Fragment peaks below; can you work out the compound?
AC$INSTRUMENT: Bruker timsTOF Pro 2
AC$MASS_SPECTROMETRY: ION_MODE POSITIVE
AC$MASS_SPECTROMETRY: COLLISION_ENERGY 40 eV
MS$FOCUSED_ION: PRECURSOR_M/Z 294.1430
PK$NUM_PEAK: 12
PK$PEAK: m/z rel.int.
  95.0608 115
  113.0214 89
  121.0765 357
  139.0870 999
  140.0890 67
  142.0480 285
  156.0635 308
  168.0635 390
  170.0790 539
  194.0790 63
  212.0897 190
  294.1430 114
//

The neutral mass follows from [M+H]+ as 294.1430 - 1.0073 = 293.1357 Da.
Elemental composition C12H18F3N3O2 (+2.1 ppm, RDBE 4), picked from 18 formulas within 10 ppm.
Sub-formulas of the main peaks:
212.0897 C8H13F3NO2+, loss of C4H6N2
170.0790 C6H11F3NO+, loss of C6H8N2O
168.0635 C6H9F3NO+, loss of C6H10N2O
156.0635 C5H9F3NO+, loss of C7H10N2O
142.0480 C4H7F3NO+, loss of C8H12N2O
139.0870 C7H11N2O+, loss of C5H8F3NO
121.0765 C7H9N2+, loss of C5H10F3NO2
113.0214 C3H4F3O+, loss of C9H15N3O
95.0608 C5H7N2+, loss of C7H12F3NO2
Formula C12H18F3N3O2 - structure Cc1cnn(CC2CN(CC(O)C(F)(F)F)CCO2)c1.
